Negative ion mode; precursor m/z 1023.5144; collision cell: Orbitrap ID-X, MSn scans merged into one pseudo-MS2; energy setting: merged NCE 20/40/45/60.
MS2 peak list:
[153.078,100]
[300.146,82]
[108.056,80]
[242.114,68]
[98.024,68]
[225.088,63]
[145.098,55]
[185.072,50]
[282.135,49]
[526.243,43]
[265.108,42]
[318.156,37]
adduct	[M-H]-
neutral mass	1024.5243
formula	C50H68N14O10
rdbe	24
class	Carboxylic acids and derivatives / Amino acids, peptides, and analogues
name	Bremelanotide
smiles	C1(=O)NC(CCCN=C(N)N)C(=O)NC(Cc2c[nH]c3ccccc23)C(=O)NC(C(=O)O)CCCCNC(=O)CC(NC(=O)C(CCCC)NC(C)=O)C(=O)NC(Cc2cnc[nH]2)C(=O)NC1Cc1ccccc1
